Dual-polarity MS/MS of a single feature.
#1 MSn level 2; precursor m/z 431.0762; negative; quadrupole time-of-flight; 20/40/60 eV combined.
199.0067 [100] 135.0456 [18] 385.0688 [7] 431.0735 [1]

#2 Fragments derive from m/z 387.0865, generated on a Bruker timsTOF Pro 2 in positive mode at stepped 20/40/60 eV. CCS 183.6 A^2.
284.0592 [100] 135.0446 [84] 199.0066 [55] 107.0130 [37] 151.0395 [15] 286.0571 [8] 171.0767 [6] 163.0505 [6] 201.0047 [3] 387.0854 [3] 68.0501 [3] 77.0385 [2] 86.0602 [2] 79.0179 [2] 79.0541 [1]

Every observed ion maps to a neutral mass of 386.0780 from 431.0762 as [M+HCOO]-, 386.0792 from 387.0865 as [M+H]+.
Formula	C15H18N2O8S
Fragments	from the [M+HCOO]- precursor, 385.0688 C15H17N2O8S-; 199.0067 C8H7O4S-; 135.0456 C8H7O2-
Smiles	NC(=O)COC(=O)C1CC(O)CN1S(=O)(=O)c1ccc2c(c1)OCCO2
